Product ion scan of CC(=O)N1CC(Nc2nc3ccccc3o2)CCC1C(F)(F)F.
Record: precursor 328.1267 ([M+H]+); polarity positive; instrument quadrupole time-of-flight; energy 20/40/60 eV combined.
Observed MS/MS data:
strong (>30%): 152.069 328.128
medium (5-30%): 135.056 286.117 194.079
weak (<5%): 132.062 124.037 85.045
